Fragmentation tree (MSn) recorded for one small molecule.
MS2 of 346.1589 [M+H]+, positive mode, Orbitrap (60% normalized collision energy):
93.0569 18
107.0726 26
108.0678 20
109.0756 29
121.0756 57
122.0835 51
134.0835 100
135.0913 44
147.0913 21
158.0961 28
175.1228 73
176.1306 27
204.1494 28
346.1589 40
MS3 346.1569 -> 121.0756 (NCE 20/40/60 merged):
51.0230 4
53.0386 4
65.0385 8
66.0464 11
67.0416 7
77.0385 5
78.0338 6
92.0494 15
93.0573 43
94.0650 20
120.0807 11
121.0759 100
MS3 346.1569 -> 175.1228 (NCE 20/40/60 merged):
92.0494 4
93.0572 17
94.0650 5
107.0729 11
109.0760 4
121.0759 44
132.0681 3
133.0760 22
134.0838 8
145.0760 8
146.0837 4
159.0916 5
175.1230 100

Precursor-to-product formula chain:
C18H24N3O2S+ -(C11H15NO2S)-> C7H9N2+
C18H24N3O2S+ -(C7H9NO2S)-> C11H15N2+
- Which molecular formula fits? C18H23N3O2S
- Report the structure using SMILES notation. c1(C)cc(N2CCC(CNS(=O)(=O)c3ccccc3)CC2)ccn1
